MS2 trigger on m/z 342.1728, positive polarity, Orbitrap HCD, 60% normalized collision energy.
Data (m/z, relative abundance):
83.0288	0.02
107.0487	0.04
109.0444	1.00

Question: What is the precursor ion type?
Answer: [M+H]+
Question: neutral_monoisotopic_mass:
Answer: 341.1652
Question: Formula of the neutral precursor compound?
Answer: C18H20FN5O
Question: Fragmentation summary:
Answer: 109.0444 C7H6F+; 107.0487 C7H7O+
Question: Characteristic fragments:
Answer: 109.0444 = fluorobenzyl
Question: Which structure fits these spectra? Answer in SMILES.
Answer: c1ccc(OCc2ccc(F)cc2)c(CNc2nnnn2CCC)c1
